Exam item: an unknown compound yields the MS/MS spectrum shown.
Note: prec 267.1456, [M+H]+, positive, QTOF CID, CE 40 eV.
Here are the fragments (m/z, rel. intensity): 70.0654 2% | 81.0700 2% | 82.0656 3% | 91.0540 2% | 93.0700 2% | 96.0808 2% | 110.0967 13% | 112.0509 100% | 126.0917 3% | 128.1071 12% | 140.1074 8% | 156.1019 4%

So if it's [M+H]+, the molecule itself is 267.1456 - 1.0073 = 266.1383 Da.
Within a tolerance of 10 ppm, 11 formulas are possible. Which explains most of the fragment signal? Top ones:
C12H18N4O3 +1.6 ppm, 100%
C9H19FN4O4 -2.7 ppm, 31%
C10H23N2O4P -4.6 ppm, 98%
C10H15FN8 -7.7 ppm, 98%
C12H18F4N2 -8.6 ppm, 81%
m/z 156.1019: C8H14NO2+ (C12H18N4O3); unassigned (C10H15FN8).
Top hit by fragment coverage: C12H18N4O3 [+1.6 ppm, RDBE 6]
Peak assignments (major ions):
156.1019 C8H14NO2+, loss of C4H5N3O
140.1074 C8H14NO+, loss of C4H5N3O2
128.1071 C7H14NO+, loss of C5H5N3O2
112.0509 C4H6N3O+, loss of C8H13NO2
110.0967 C7H12N+, loss of C5H7N3O3
Substructure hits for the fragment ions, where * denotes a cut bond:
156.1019 *C(=O)N1CCCC2COCC21
128.1071 *N1CCCC2COCC21
112.0509 *Cn1ncn(C)c1=O
We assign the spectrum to rac-1-{2-[(4aR,7aS)-octahydrofuro[3,4-b]pyridin-1-yl]-2-oxoethyl}-4-methyl-4,5-dihydro-1H-1,2,4-triazol-5-one, formula C12H18N4O3, SMILES C12COCC1CCCN2C(=O)Cn1ncn(C)c1=O.
